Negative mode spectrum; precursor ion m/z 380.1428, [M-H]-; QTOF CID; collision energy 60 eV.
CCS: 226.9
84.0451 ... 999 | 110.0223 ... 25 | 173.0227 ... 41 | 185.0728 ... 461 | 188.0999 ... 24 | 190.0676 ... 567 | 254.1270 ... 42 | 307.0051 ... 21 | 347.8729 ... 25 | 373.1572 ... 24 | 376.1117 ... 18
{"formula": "C21H20FN3O3", "groups": "carboxylic acid; tertiary amine; benzene ring; piperidine; aryl fluoride", "smiles": "C1CN(C(C(=O)O)c2ccc(F)cc2)CCC1c1nc(-c2ccccc2)no1"}
